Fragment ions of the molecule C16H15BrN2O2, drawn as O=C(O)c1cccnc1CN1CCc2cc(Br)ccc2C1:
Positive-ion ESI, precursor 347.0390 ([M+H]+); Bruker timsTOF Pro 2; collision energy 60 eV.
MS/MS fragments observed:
S > 30 %: 80.050; 92.050; 108.045; 115.055; 116.062; 118.079; 120.045; 136.040; 144.081; 147.056; 224.008
Collision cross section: 172.4
